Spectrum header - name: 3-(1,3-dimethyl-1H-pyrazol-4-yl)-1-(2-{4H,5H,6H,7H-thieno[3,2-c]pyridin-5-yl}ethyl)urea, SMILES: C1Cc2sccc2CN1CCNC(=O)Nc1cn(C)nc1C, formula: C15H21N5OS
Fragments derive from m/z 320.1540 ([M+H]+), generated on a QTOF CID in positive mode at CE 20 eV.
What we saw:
320.1549/100% [C15H22N5OS+]
181.1095/80% [C8H13N4O+]
183.0961/47% [C9H15N2S+]
210.1354/20% [C9H16N5O+]
209.0747/10% [C10H13N2OS+]
166.0694/7% [C9H12NS+]
138.0665/3% [C6H8N3O+]
73.0771/3% [C3H9N2+]
CCS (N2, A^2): 180.4
